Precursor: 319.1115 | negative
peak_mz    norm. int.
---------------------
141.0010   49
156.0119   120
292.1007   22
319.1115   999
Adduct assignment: [M-H]-
Candidate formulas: C15H22ClFO4 (-0.9 ppm), C16H20N2O3S (-2.1 ppm), C11H23F2O6P (-3.9 ppm), C16H17FN2O4 (+4.8 ppm); 29 CHNOPSFCl formulas within 5 ppm
Give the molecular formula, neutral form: C16H20N2O3S
Functional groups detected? sulfonamide; benzene ring
Can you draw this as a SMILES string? Cc1c(C2CCCCC2)noc1NS(=O)(=O)c1ccccc1
Instrument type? Orbitrap ID-X
Which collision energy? NCE 20%
